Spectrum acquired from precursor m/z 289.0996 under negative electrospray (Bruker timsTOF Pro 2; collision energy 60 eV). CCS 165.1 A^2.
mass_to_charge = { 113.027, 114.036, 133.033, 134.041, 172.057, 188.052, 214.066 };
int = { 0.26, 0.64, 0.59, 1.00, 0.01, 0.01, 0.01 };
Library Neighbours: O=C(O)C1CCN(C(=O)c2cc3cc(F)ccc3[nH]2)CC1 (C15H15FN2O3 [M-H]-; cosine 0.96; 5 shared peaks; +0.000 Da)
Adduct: [M-H]-
Formula: C15H15FN2O3
Fragments: 134.041 C8H5FN-, 133.033 C8H4FN-, 113.027 C8H3N-
Rdbe: 9
Name: 1-(4-fluoro-1H-indole-2-carbonyl)piperidine-4-carboxylic acid
Smiles: O=C(O)C1CCN(C(=O)c2cc3c(F)cccc3[nH]2)CC1
